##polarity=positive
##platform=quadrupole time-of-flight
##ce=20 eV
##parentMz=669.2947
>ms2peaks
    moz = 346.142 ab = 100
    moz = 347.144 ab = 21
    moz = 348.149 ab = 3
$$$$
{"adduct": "[2M+Na]+", "formula": "C20H21NO3"}
